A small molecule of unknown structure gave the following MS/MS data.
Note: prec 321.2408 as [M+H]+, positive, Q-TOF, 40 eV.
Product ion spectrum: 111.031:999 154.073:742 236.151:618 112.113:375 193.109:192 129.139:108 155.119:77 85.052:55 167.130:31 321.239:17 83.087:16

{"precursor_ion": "C16H29N6O+", "formula": "C16H28N6O", "name": "3-(1-cyclohexyl-1H-1,2,4-triazol-3-yl)-1-[2-(piperidin-1-yl)ethyl]urea", "smiles": "O=C(NCCN1CCCCC1)Nc1ncn(C2CCCCC2)n1"}
